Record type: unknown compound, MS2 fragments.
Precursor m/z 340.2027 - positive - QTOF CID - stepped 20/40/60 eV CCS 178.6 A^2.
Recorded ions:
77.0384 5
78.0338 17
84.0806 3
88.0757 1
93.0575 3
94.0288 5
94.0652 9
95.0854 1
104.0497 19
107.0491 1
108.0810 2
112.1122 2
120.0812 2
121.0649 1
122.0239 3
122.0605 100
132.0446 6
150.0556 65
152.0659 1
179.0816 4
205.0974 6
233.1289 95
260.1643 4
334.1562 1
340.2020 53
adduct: [M+NH4]+
precursor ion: C20H26N3O2+
formula: C20H22N2O2
groups: amide; benzene ring; piperidine
smiles: NC(=O)C1CCCN(C(=O)C2CC2c2cccc3ccccc23)C1
